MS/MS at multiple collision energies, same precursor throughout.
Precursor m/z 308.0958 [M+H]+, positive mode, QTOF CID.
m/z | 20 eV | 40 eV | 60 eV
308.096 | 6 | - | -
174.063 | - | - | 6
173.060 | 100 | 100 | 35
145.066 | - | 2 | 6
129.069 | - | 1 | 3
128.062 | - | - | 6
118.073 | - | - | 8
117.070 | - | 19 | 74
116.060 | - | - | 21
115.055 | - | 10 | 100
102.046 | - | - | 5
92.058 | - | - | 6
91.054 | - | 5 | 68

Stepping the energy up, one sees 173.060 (C11H9O2+) lose its lead to 115.055 (C9H7+).
{"formula": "C15H17NO4S", "smiles": "Cc1ccc2c(C)c(C(=O)NC3CCS(=O)(=O)C3)oc2c1"}
